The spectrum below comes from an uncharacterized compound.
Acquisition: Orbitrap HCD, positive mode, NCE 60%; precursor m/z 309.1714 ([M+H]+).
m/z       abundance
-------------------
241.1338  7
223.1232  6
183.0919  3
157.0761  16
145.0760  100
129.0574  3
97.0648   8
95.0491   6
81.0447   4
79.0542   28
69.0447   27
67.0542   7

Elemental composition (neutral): C18H20N4O
Which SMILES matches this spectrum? n1(CC2CC(O)C(Nc3ccnc4ccccc34)C2)cccn1
